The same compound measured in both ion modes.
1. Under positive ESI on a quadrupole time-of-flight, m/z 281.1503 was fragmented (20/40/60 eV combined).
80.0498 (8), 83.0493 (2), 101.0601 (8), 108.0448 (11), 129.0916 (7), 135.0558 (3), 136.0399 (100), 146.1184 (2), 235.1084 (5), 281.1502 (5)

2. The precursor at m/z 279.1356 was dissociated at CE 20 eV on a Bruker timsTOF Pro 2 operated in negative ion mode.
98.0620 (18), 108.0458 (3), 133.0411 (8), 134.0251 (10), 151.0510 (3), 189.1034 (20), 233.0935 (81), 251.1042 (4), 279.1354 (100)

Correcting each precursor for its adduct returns 280.1430 from 281.1503 as [M+H]+; 280.1429 from 279.1356 as [M-H]-.
1. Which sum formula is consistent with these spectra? C14H20N2O4
2. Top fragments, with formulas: from the [M+H]+ precursor, 136.0399 C7H6NO2+, 129.0916 C7H13O2+, 108.0448 C6H6NO+, 101.0601 C5H9O2+, 80.0498 C5H6N+
3. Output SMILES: O(CC)C(=O)CCC(C)NC(=O)c1ccc(C)[nH]c1=O
